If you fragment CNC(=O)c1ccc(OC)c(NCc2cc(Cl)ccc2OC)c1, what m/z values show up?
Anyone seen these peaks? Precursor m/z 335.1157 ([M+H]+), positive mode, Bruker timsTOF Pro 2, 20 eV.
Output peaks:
Ion m/z:
125.0158 136.0763 150.0556 155.0265 193.0977 278.0941 304.0732 335.1153
Int.:
4 3 12 100 71 19 14 14
